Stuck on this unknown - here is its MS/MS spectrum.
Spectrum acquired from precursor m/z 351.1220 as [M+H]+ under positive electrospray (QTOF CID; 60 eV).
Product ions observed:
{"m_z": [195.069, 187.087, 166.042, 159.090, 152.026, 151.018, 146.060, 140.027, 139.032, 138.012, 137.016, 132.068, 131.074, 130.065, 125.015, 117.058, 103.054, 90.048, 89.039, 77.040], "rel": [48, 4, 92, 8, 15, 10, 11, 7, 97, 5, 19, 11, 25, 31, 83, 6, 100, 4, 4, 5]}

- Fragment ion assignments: 195.069 C10H12ClN2+, 166.042 C9H9ClN+, 125.015 C7H6Cl+
- m/z 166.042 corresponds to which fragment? C9H9ClN+
- Diagnostic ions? 125.015 = chlorobenzyl; 77.040 = phenyl
- What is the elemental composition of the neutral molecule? C16H19ClN4O3
- Report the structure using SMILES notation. COCCc1noc(CN2CCNC(=O)C2c2ccccc2Cl)n1
